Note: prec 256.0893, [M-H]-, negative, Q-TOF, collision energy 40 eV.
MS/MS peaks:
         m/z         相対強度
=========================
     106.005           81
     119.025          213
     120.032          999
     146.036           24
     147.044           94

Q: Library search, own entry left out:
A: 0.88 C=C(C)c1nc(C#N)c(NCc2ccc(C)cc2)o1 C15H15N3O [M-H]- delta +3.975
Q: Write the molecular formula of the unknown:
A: C14H12FN3O
Q: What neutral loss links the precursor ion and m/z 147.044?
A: C7H6F
Q: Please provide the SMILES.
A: C=C(C)c1nc(C#N)c(NCc2ccc(F)cc2)o1
